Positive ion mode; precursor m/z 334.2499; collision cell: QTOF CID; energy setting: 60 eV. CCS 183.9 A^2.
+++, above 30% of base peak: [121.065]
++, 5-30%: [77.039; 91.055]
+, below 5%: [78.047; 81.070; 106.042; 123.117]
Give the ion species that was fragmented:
[M+H]+
Neutral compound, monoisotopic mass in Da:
333.2416
Propose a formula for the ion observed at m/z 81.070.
C6H9+
What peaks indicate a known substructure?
121.065 = methoxybenzyl, 91.055 = benzyl/tropylium, 77.039 = phenyl
Anyone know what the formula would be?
C19H31N3O2
Molecular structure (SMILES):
COc1ccc(CN(C)C(=O)NC2CC(C)(C)NC(C)(C)C2)cc1
